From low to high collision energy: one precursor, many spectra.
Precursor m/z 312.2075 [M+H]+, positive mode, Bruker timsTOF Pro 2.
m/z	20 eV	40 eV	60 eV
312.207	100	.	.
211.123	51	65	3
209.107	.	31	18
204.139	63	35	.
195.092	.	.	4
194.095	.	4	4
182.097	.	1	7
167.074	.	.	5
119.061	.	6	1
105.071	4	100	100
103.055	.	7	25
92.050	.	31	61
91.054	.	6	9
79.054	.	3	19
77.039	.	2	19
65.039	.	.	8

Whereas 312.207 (C19H26N3O+) is the most intense fragment under gentle conditions, 105.071 (C8H9+) prevails under harsh ones.
FORMULA	C19H25N3O
NAME	1-[(2-{[(6-methylpyridin-2-yl)amino]methyl}phenyl)methyl]piperidin-4-ol
SMILES	Cc1cccc(NCc2ccccc2CN2CCC(O)CC2)n1
